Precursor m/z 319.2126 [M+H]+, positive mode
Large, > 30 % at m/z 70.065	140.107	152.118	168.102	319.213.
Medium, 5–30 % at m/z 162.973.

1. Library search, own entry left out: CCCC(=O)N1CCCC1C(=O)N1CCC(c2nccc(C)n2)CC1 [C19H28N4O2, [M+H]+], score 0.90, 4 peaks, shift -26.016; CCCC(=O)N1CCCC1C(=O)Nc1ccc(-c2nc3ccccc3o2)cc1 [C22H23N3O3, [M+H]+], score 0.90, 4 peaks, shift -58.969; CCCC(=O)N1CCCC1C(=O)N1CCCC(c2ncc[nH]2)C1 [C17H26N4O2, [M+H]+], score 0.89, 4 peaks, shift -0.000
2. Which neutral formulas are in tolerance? C17H26N4O2 (-0.8 ppm), C12H26F4N4O (+3.3 ppm), C16H30O6 (+3.4 ppm), C10H23FN10O (+4.1 ppm); 8 CHNOPSFCl formulas within 5 ppm
3. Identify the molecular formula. C17H26N4O2
4. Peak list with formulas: 168.102 C9H14NO2+; 152.118 C8H14N3+; 140.107 C8H14NO+; 70.065 C4H8N+
5. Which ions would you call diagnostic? 70.065 = pyrrolinium (proline/pyrrolidine immonium)
6. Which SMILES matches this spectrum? C1C(c2nccn2C)CCN1C(=O)C1CCCN1C(=O)CCC
7. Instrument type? Orbitrap ID-X
8. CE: NCE 20%
